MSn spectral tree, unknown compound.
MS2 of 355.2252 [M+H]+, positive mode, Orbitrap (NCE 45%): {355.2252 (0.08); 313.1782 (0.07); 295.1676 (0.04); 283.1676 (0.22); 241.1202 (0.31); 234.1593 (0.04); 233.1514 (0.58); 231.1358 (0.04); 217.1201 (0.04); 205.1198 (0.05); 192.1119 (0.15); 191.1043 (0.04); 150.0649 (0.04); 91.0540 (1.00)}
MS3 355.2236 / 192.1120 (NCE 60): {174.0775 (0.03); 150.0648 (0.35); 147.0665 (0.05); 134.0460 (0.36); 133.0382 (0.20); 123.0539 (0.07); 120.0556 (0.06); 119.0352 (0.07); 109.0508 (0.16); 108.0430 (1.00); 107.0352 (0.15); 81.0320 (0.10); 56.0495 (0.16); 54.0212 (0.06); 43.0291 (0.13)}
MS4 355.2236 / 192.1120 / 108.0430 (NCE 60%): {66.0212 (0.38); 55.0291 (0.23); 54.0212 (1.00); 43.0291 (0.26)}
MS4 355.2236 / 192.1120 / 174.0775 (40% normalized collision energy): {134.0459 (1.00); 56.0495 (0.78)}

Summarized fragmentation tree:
C19H27N6O+, minus C11H15O gives C8H12N6+, minus H4N gives C8H8N5+
formula	C19H26N6O
np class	Alkaloids / Pseudoalkaloids / Phenylalanine-derived alkaloids
smiles	CCC(CO)Nc1nc(NCc2ccccc2)c2ncn(C(C)C)c2n1
name	roscovitine
